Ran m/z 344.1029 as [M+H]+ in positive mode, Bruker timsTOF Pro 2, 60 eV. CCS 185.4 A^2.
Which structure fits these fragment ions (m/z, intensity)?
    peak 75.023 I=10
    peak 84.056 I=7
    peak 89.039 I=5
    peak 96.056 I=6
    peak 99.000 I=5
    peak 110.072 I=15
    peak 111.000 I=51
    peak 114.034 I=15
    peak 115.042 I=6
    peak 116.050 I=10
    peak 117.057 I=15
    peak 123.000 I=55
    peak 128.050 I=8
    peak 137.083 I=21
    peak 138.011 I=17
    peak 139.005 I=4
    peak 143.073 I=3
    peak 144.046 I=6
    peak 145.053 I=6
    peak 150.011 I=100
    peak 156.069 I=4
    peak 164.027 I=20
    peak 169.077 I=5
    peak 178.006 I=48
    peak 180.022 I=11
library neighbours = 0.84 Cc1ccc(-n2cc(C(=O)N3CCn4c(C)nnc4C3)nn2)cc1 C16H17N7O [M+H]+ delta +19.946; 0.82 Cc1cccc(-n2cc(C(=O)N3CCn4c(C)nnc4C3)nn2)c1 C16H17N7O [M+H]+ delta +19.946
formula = C15H14ClN7O
fragments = 137.083 C6H9N4+, 111.000 C6H4Cl+, 110.072 C5H8N3+
smiles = Cc1nnc2n1CCN(C(=O)c1cn(-c3ccccc3Cl)nn1)C2
